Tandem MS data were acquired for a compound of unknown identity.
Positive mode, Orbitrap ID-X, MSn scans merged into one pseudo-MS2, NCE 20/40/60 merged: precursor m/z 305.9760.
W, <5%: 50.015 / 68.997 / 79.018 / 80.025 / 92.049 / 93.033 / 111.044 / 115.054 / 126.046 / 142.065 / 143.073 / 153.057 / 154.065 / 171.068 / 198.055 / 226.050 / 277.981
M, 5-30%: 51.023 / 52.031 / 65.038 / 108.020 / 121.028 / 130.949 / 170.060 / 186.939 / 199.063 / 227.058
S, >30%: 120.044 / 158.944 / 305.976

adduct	[M+H]+
formula	C13H8BrNO3
smiles	c1(O)cc(Br)c2oc(-c3ccc(O)cc3)nc2c1
